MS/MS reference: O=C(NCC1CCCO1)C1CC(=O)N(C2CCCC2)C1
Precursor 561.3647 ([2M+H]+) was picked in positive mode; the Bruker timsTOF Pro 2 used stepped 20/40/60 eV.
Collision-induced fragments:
85.0643	3
98.0965	23
166.0872	4
184.0975	30
213.1241	13
281.1864	100
